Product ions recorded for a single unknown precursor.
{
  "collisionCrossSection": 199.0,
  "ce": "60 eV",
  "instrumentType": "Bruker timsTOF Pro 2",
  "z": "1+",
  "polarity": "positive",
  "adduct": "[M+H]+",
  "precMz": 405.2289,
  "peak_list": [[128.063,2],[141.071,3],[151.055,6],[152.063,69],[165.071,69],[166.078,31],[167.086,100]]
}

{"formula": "C24H28N4O2", "name": "3-{1-[2-(diphenylmethoxy)ethyl]piperidin-3-yl}-1H-pyrazole-4-carboxamide", "smiles": "NC(=O)c1c[nH]nc1C1CCCN(CCOC(c2ccccc2)c2ccccc2)C1"}
